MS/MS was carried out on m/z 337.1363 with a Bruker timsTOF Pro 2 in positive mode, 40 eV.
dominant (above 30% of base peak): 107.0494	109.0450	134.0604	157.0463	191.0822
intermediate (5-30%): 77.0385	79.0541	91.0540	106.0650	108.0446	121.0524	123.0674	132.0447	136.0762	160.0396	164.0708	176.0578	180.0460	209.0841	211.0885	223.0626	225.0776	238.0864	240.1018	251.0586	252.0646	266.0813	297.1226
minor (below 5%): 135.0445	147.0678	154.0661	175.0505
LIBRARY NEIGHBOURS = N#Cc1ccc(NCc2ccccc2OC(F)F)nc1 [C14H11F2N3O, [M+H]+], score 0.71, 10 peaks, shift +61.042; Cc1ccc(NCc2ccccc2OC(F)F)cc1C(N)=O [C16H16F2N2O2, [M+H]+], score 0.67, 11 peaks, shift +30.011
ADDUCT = [M+H]+
CANDIDATE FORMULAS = C10H24ClF2N4O2P (-1.0 ppm), C17H18F2N2O3 (+1.4 ppm), C20H20N2OS (-1.8 ppm); 63 CHNOPSFCl formulas within 10 ppm
FORMULA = C17H18F2N2O3
SMILES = CNC(=O)c1ccc(OC)c(NCc2ccccc2OC(F)F)c1
NAME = 3-({[2-(difluoromethoxy)phenyl]methyl}amino)-4-methoxy-N-methylbenzamide
